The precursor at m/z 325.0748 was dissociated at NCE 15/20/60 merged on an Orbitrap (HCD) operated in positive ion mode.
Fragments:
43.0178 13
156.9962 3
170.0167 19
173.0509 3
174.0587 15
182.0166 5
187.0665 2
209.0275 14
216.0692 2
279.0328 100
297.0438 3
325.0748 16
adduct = [M+H]+
formula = C15H14ClFN2O3
smiles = CCOC(=O)c1nn(-c2ccc(F)cc2Cl)c(C)c1C(C)=O
